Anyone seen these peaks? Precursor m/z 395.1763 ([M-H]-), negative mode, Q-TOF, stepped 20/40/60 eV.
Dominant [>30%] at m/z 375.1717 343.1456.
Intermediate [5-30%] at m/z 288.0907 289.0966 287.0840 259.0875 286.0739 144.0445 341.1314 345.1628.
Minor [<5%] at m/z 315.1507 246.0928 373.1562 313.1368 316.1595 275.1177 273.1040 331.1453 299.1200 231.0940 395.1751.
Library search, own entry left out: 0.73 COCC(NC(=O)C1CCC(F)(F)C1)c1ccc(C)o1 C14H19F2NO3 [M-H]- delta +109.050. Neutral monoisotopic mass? 396.1849. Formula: C23H25FN2O3. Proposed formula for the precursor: C23H24FN2O3-. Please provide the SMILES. COC(C)(C(=O)Nc1ccc2c(c1)CCC(=O)N2CC1CC1)c1ccccc1F. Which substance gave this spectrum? N-[1-(cyclopropylmethyl)-2-oxo-1,2,3,4-tetrahydroquinolin-6-yl]-2-(2-fluorophenyl)-2-methoxypropanamide.
